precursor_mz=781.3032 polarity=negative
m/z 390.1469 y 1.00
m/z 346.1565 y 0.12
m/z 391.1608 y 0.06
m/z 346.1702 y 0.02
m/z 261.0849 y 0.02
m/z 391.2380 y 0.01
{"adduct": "[2M-H]-", "formula": "C22H21N3O4", "precursor_ion": "C44H41N6O8-", "fragments": "390.1469 C22H20N3O4-, 346.1565 C21H20N3O2-", "name": "(2S)-3-(1H-indol-3-yl)-2-{[4-(2-oxopyrrolidin-1-yl)phenyl]formamido}propanoic acid", "smiles": "O=C(NC(Cc1c[nH]c2ccccc12)C(=O)O)c1ccc(N2CCCC2=O)cc1", "instrument": "Bruker timsTOF Pro 2", "collision_energy": "40 eV", "ccs": "263.5"}
